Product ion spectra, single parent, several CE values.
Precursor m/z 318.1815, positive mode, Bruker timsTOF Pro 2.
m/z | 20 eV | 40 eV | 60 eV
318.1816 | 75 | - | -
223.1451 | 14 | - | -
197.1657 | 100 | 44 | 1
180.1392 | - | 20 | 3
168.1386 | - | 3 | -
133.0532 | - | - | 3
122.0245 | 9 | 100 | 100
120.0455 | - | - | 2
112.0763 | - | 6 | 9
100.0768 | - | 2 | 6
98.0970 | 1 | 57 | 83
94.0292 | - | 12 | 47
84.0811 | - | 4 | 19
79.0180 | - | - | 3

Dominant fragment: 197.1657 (C11H21N2O+) at low energy, 122.0245 (C6H4NO2+) at high energy.
How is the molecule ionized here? [M+H]+
Assign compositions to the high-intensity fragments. 223.1451 C12H19N2O2+, 197.1657 C11H21N2O+, 180.1392 C11H18NO+, 122.0245 C6H4NO2+, 98.0970 C6H12N+, 94.0292 C5H4NO+, 84.0811 C5H10N+
Which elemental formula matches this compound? C17H23N3O3
Which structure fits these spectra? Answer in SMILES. O=C1CCCCN1CC1CCN(C(=O)c2ccc(O)nc2)CC1
